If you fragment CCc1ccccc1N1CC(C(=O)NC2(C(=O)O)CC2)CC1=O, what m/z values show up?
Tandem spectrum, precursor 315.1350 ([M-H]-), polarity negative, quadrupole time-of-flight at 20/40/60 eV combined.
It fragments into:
{"ions": {"138.055": [100, "C7H8NO2-"], "315.136": [66, "C17H19N2O4-"], "194.045": [32, "C9H8NO4-"], "182.046": [14, "C8H8NO4-"], "100.041": [14, "C4H6NO2-"], "110.059": 13, "120.084": [8, "C8H10N-"], "188.108": [7, "C12H14NO-"], "109.018": [5, "C5H3NO2-"]}}
Ion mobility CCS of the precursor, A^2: 188.6
